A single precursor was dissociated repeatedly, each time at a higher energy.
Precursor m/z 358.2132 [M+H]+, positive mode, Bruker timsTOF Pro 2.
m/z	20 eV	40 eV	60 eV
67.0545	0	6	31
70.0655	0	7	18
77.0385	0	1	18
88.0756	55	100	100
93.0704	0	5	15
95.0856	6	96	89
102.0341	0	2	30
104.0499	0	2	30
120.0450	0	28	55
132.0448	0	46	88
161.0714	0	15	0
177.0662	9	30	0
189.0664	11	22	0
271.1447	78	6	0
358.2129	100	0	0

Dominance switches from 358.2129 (C20H28N3O3+) to 88.0756 (C4H10NO+) across the collision energy range.
1. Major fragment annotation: 271.1447 C16H19N2O2+, 189.0664 C10H9N2O2+, 177.0662 C9H9N2O2+, 161.0714 C9H9N2O+, 132.0448 C8H6NO+, 120.0450 C7H6NO+, 104.0499 C7H6N+, 102.0341 C7H4N+
2. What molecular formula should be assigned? C20H27N3O3
3. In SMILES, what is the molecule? N#Cc1ccccc1OCC(=O)NCC1(N2CCOCC2)CCCCC1
